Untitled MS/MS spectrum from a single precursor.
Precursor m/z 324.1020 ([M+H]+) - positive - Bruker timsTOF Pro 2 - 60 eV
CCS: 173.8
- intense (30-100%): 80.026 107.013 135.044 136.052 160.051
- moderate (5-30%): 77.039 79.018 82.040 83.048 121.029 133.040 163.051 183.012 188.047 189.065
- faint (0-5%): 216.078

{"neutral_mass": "323.0940", "formula": "C14H17N3O4S", "rdbe": "8", "smiles": "CC(C)n1nccc1NS(=O)(=O)c1ccc2c(c1)OCCO2"}
